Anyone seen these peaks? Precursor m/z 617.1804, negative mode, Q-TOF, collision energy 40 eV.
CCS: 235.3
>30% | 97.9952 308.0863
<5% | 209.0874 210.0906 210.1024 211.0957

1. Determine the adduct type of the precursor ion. [2M-H]-
2. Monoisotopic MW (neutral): 309.0936
3. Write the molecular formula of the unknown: C17H15N3OS
4. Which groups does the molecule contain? amide, thioether, benzene ring, imidazole
5. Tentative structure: O=C(Nc1ccccc1)c1ccc(CSc2ncc[nH]2)cc1
6. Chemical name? 4-[(1H-imidazol-2-ylsulfanyl)methyl]-N-phenylbenzamide
